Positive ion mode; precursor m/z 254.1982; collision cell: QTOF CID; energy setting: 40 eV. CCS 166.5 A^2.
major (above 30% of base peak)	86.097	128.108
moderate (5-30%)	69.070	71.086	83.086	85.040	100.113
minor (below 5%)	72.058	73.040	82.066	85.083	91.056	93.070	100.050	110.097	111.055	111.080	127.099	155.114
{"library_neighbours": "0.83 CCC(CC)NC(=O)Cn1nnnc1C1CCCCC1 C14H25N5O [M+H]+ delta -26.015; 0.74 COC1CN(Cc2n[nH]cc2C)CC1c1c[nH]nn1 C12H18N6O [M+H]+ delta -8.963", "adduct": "[M+H]+", "neutral_mass": "253.1903", "formula": "C12H23N5O", "precursor_ion": "C12H24N5O+", "fragments": "128.108 C7H14NO+; 86.097 C5H12N+; 71.086 C5H11+", "smiles": "CC(C)(C)c1nnnn1CC(=O)NC(C)C(C)C"}
